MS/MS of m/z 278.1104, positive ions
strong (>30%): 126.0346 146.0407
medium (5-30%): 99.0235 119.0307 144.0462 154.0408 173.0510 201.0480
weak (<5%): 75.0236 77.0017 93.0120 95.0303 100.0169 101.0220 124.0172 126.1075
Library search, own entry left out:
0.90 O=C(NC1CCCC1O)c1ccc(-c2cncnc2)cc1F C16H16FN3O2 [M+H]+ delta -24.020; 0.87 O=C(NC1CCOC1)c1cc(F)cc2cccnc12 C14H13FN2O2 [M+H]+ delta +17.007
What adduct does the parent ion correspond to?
[M+H]+
Neutral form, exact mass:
277.1027
Formula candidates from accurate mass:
C14H13F2N3O (+1.6 ppm), C17H12FN3 (+5.8 ppm), C8H16ClN7O2 (-8.2 ppm); 22 CHNOPSFCl formulas within 10 ppm
Give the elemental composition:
C14H13F2N3O
Q: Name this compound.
2-fluoro-N-(2-fluoropropyl)-4-(pyrimidin-5-yl)benzamide
Structure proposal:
n1cncc(-c2ccc(C(=O)NCC(C)F)c(F)c2)c1
Instrument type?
Bruker timsTOF Pro 2
CE:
60 eV
CCS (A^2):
162.6
